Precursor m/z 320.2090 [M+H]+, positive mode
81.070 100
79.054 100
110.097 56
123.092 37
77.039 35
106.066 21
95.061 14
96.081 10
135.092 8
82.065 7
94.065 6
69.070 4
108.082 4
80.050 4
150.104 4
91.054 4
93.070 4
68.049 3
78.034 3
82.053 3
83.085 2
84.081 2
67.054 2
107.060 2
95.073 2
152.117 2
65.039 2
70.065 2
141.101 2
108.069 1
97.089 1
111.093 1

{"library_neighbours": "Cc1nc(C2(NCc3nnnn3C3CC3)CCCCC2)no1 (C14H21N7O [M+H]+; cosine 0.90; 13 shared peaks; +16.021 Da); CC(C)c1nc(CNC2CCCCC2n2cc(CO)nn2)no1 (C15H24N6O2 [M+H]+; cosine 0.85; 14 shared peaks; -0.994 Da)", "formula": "C16H25N5O2", "fragments": "110.097 C7H12N+; 81.070 C6H9+; 79.054 C6H7+", "groups": "secondary amine", "smiles": "Cc1nc(C2(NCc3noc(C(C)(C)C)n3)CCCCC2)no1", "instrument": "Bruker timsTOF Pro 2", "collision_energy": "60 eV", "ccs": "182.7"}
